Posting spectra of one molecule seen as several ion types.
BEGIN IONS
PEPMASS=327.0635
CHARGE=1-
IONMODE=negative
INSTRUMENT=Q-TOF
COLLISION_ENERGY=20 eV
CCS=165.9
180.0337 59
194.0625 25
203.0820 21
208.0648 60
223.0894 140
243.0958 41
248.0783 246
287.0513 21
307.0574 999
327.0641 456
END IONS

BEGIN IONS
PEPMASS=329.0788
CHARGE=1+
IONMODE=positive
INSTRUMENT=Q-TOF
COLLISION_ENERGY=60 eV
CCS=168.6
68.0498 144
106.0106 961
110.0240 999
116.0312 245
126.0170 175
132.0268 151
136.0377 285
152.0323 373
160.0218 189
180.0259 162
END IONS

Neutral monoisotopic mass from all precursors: 328.0708 from 327.0635 as [M-H]-; 328.0715 from 329.0788 as [M+H]+.
Top-ranked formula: C11H15F3N2O4S
Fragmentation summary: from the [M+H]+ precursor, 152.0323 C5H5F3NO+; 136.0377 C5H5F3N+; 126.0170 C3H3F3NO+; 106.0106 C3H2F2NO+; 68.0498 C4H6N+
Structural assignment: CCCN(CC(F)(F)F)C(=O)c1ccc(S(=O)(=O)NC)o1
